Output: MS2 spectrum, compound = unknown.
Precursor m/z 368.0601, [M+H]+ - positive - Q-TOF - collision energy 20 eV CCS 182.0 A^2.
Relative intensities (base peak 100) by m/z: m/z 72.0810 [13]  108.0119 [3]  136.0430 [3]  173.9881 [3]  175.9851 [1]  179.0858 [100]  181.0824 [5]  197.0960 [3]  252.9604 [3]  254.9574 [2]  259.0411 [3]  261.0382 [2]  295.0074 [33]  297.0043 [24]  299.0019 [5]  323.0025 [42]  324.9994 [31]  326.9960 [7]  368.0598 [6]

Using [M+H]+, the arithmetic 368.0601 - 1.0073 gives 367.0528 Da for M.
A 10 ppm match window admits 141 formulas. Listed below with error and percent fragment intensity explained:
C13H19Cl2N3O3S +1.1 ppm, 77%
C12H19ClN3O4PS +1.6 ppm, 77%
C10H12F6N3O3P +2.1 ppm, 77%
C11H15ClFN5O4S +3.0 ppm, 77%
C13H19Cl2N3O3S and C10H12F6N3O3P tie on the fragments. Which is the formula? C13H19Cl2N3O3S (+1.1 ppm, RDBE 5).
Fragment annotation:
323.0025 C11H13Cl2N2O3S+, loss of dimethylamine or ethylamine (C2H7N)
295.0074 C10H13Cl2N2O2S+, loss of C3H7NO
179.0858 C6H15N2O2S+, loss of C7H5Cl2NO
136.0430 C4H10NO2S+, loss of C9H10Cl2N2O
108.0119 C2H6NO2S+, loss of C11H14Cl2N2O
72.0810 C4H10N+, loss of C9H10Cl2N2O3S
Assigned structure CCCN(CC(=O)Nc1cc(Cl)ccc1Cl)S(=O)(=O)N(C)C; molecular formula C13H19Cl2N3O3S.
